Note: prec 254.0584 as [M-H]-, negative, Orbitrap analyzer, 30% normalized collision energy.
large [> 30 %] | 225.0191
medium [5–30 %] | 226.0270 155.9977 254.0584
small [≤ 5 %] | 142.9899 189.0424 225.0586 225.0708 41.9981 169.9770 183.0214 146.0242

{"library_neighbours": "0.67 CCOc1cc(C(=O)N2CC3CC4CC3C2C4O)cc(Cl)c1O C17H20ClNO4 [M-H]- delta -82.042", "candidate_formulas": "C10H10FN3O4 (+0.6 ppm), C7H15Cl2N5O (+1.2 ppm), C10H16ClF2NS (-1.3 ppm), C12H14ClNO3 (-2.1 ppm); 9 CHNOPSFCl formulas within 5 ppm", "formula": "C12H14ClNO3", "fragments": "226.0270 C10H9ClNO3-, 225.0191 C10H8ClNO3-, 155.9977 C7H5ClO2-, 142.9899 C6H4ClO2-", "rdbe": "6", "smiles": "CCOc1cc(C(=O)NC2CC2)cc(Cl)c1O"}
